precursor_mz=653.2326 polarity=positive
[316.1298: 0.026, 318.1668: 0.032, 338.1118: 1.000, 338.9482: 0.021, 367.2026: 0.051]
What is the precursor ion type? [2M+Na]+. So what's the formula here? C16H17N3O4. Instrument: Bruker timsTOF Pro 2. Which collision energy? 20 eV. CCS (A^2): 243.6.
